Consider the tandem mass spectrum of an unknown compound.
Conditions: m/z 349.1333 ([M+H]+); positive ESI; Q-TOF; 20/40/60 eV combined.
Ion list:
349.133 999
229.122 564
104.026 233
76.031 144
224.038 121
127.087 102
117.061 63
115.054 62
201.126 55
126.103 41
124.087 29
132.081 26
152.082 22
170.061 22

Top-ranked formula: C16H20N4O3S. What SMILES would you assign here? Cc1nn(C)c(NC(=O)c2cccc(S(=O)(=O)NC3CC3)c2)c1C.
